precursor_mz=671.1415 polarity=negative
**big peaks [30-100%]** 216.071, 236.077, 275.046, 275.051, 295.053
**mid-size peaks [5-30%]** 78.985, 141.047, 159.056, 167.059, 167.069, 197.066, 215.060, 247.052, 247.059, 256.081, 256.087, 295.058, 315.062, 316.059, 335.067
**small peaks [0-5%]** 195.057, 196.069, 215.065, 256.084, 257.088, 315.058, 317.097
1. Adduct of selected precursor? [2M-H]-
2. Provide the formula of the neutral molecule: C13H15F3N2O3S
3. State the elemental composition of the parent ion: C26H29F6N4O6S2-
4. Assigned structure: CS(=O)(=O)N1CCc2c(NC(=O)CCC(F)(F)F)cccc21
5. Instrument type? Bruker timsTOF Pro 2
6. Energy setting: 60 eV
7. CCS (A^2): 234.3
